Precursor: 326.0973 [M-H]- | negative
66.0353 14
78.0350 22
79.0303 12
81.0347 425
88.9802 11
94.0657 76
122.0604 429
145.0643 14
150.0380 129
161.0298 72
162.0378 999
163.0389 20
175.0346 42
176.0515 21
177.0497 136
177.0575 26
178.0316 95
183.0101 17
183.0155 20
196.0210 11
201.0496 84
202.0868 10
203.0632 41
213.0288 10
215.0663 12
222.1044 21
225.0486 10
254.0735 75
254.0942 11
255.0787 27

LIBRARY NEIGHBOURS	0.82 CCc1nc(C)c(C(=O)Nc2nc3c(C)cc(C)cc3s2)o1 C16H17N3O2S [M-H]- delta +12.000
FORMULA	C17H17N3O2S
PRECURSOR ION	C17H16N3O2S-
SMILES	Cc1cc(C)c2nc(NC(=O)c3oc(C4CC4)nc3C)sc2c1
INSTRUMENT	Bruker timsTOF Pro 2
COLLISION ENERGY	60 eV
CCS	187.8
